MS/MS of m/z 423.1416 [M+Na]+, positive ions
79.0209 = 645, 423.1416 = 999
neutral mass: 400.1522
formula: C22H24O7
rdbe: 11
instrument: Orbitrap ID-X
collision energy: NCE 45%
